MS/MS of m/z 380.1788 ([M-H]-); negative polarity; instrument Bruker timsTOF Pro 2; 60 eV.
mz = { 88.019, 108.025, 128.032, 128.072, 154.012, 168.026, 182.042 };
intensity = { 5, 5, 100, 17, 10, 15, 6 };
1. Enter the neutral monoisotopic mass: 381.1864
2. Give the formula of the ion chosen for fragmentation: C19H24F2N3O3-
3. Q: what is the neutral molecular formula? C19H25F2N3O3
4. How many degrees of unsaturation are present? 8
5. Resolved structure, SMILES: C1CCC(C(=O)N2CCOCC2)CN1CCC(=O)Nc1ccc(F)c(F)c1
6. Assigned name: N-(3,4-difluorophenyl)-3-[3-(morpholine-4-carbonyl)piperidin-1-yl]propanamide
